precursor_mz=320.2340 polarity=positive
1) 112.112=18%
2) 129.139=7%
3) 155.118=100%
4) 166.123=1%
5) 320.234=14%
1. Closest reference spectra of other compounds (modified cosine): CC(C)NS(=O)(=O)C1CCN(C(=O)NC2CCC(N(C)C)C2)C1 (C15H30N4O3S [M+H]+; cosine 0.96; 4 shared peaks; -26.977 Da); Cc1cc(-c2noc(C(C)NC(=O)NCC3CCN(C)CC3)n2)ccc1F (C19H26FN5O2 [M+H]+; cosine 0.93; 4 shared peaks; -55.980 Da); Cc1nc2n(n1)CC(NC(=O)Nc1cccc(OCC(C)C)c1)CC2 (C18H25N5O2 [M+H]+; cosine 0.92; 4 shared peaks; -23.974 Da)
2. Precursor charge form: [M+H]+
3. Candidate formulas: C11H29N9S (+0.2 ppm), C15H30FN3O3 (-1.2 ppm), C18H29N3O2 (+2.3 ppm), C16H34NO3P (-2.8 ppm), C17H34ClNO2 (-3.4 ppm)
4. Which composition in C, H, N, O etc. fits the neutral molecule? C18H29N3O2
5. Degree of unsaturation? 6
6. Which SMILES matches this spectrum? CCCCOc1ccc(NC(=O)NCC2CCN(C)CC2)cc1
7. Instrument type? Orbitrap ID-X
8. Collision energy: NCE 30
